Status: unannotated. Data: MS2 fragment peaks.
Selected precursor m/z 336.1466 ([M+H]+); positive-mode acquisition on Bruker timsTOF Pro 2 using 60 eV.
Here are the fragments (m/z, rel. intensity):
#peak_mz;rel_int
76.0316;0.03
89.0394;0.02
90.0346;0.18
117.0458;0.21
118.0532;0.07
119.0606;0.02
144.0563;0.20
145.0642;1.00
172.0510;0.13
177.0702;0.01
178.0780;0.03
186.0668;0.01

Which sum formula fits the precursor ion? C18H18N5O2+
Note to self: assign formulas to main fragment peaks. 172.0510 C9H6N3O+, 144.0563 C8H6N3+, 90.0346 C6H4N+
Which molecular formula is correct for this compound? C18H17N5O2
Structure, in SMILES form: NC(=O)C(Cc1ccccc1)NC(=O)c1cccc(-n2cncn2)c1
Putative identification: 3-phenyl-2-{[3-(1H-1,2,4-triazol-1-yl)phenyl]formamido}propanamide
